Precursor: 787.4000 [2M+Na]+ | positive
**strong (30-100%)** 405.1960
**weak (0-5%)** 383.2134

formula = C23H27FN2O2
instrument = Bruker timsTOF Pro 2
collision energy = 40 eV
ccs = 282.2
